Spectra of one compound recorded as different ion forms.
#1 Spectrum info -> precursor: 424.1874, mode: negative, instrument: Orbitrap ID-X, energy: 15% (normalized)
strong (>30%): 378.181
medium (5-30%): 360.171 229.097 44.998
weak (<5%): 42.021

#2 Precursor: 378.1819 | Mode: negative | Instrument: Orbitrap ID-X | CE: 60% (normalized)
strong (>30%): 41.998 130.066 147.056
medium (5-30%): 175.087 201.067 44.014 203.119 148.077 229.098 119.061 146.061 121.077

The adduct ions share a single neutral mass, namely 379.1892 from 424.1874 as [M+HCOO]-, 379.1892 from 378.1819 as [M-H]-.
Formula	C22H25N3O3
Fragments	from the [M+HCOO]- precursor, 378.181 C22H24N3O3-; 360.171 C22H22N3O2-
Smiles	O=C(NCc1cccc(NC(=O)C2CCC2)c1)NC1c2ccccc2CC1O
Name	N-[3-({[(2-hydroxy-2,3-dihydro-1H-inden-1-yl)carbamoyl]amino}methyl)phenyl]cyclobutanecarboxamide
